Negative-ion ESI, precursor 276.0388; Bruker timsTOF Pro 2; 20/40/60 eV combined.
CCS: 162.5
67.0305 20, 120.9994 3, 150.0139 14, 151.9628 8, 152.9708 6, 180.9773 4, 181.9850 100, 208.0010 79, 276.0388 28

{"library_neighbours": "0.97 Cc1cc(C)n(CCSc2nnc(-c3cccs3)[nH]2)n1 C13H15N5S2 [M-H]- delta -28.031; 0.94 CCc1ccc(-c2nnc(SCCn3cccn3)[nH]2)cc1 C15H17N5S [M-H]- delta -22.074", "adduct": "[M-H]-", "neutral_mass": "277.0456", "candidate_formulas": "C11H11N5S2 (+1.8 ppm), C8H17Cl2NO5 (-8.3 ppm), C7H17ClFN3OS2 (-9.0 ppm); 43 CHNOPSFCl formulas within 10 ppm", "formula": "C11H11N5S2", "smiles": "c1csc(-c2nnc(SCCn3cccn3)[nH]2)c1", "name": "3-{[2-(1H-pyrazol-1-yl)ethyl]sulfanyl}-5-(thiophen-2-yl)-4H-1,2,4-triazole"}
